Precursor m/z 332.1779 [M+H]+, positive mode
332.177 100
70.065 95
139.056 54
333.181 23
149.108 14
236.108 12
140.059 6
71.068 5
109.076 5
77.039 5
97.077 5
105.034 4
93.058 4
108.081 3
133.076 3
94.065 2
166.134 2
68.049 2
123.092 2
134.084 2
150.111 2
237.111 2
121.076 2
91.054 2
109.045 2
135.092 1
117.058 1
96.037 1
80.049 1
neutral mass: 331.1696
formula: C18H22FN3O2
smiles: COc1ccc(CC(=O)N2CCCC2c2c(C)n[nH]c2C)cc1F
instrument: Bruker timsTOF Pro 2
collision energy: stepped 20/40/60 eV
ccs: 175.3
